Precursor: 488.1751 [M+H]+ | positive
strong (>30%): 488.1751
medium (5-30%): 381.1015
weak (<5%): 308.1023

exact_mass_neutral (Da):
487.1678
Candidate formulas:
C26H25N5O3S (0.0 ppm), C27H31Cl2NO3 (-0.6 ppm), C15H27F6N5O4S (-2.0 ppm), C25H29NO7S (+2.8 ppm); 152 CHNOPSFCl formulas within 5 ppm
Empirical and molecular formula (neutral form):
C26H25N5O3S
State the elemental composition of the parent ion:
C26H26N5O3S+
For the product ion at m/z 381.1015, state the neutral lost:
C7H9N
SMILES:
COc1ccccc1C(=O)Nc1ccc(-c2nnc(SCC(=O)Nc3ccc(C)cc3)n2C)cc1
Instrument:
Orbitrap ID-X
Which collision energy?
NCE 20
